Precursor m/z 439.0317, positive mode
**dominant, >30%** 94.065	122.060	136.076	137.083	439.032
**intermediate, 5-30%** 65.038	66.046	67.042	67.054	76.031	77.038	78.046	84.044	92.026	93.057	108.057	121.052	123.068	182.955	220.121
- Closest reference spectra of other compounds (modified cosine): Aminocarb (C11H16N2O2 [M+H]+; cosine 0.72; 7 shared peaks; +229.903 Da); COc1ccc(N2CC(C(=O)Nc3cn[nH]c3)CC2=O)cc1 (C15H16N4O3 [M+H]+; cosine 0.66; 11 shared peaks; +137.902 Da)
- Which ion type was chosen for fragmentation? [M+H]+
- How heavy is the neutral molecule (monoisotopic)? 438.0249
- What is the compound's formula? C18H19BrN2O4S
- Annotated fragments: 137.083 C8H11NO+, 136.076 C8H10NO+, 122.060 C7H8NO+, 121.052 C7H7NO+, 108.057 C7H8O+, 94.065 C6H8N+, 66.046 C5H6+, 65.038 C5H5+
- Which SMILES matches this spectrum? COc1ccc(N2CC(CNS(=O)(=O)c3ccc(Br)cc3)CC2=O)cc1
- MS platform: Orbitrap ID-X, MSn scans merged into one pseudo-MS2
- Collision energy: merged NCE 20/40/45/60
